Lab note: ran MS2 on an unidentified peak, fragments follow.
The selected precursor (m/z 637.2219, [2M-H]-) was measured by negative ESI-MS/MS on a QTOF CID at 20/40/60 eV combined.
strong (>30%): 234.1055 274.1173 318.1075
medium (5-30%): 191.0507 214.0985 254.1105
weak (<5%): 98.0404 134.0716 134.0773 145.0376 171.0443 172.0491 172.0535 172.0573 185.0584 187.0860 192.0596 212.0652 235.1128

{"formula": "C13H16F3N3O3", "smiles": "CCCn1cc(C(=O)N2CCC(C(=O)O)(C(F)(F)F)C2)cn1"}
